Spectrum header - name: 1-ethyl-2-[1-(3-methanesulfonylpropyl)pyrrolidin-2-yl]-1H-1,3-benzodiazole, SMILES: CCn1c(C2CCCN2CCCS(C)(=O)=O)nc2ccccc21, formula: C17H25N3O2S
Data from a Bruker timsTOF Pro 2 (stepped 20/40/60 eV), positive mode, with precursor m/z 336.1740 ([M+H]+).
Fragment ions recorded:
190.090 100 C8H16NO2S+
121.033 35 C4H9O2S+
336.174 17 C17H26N3O2S+
147.092 10 C9H11N2+
192.087 5
83.073 5 C5H9N+
110.097 5 C7H12N+
178.135 4
